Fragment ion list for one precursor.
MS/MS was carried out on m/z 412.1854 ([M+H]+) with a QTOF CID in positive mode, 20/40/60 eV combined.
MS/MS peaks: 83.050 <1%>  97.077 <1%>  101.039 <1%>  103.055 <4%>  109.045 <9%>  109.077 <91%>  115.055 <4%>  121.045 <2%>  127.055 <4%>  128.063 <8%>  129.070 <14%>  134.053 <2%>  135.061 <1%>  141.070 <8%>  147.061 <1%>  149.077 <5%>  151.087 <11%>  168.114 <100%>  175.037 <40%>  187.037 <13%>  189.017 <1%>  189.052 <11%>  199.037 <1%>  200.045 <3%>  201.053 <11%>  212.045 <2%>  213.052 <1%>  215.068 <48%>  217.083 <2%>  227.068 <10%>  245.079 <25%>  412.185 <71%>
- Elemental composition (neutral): C20H24F3N3O3
- What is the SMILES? Cc1nn(C)cc1CCC(=O)NC1(c2cccc(OC(F)(F)F)c2)CCOCC1
